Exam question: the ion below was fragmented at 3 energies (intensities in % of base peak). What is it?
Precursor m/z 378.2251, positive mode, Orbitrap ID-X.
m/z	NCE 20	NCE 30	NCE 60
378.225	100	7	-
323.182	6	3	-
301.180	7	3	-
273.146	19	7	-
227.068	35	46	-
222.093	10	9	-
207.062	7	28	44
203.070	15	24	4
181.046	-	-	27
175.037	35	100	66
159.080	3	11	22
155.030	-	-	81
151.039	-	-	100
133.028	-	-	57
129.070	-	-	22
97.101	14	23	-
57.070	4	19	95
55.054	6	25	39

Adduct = [M+H]+
Fragments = 273.146 C15H20F3O+, 227.068 C12H10F3O+, 207.062 C12H9F2O+, 203.070 C12H11O3+, 181.046 C10H7F2O+, 175.037 C8H6F3O+, 155.030 C8H5F2O+, 97.101 C7H13+
Formula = C19H30F3NO3
Smiles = CCCCCCCOc1ccc(CCC(N)(CO)CO)cc1C(F)(F)F
Name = Amiselimod
